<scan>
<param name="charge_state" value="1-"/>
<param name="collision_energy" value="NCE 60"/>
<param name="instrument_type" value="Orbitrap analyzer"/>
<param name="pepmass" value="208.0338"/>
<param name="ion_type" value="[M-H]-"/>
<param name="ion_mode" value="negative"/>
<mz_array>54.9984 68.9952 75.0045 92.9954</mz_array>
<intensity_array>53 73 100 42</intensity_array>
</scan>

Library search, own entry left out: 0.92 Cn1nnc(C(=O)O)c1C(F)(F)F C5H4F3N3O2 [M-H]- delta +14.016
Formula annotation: C6H6F3N3O2
Assigned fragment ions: 68.9952 CF3-
Assigned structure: CCn1nnc(C(=O)O)c1C(F)(F)F
Compound: 1-ethyl-5-(trifluoromethyl)-1H-1,2,3-triazole-4-carboxylic acid
